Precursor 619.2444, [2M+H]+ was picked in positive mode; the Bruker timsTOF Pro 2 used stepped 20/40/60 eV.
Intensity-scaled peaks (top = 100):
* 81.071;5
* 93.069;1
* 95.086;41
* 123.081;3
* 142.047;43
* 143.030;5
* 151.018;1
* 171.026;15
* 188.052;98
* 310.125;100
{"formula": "C16H17F2NO3", "fragments": "310.125 C16H18F2NO3+; 188.052 C8H8F2NO2+; 142.047 C7H6F2N+", "name": "2-[2-(cyclohex-1-en-1-yl)acetamido]-2-(2,5-difluorophenyl)acetic acid", "smiles": "O=C(CC1=CCCCC1)NC(C(=O)O)c1cc(F)ccc1F"}
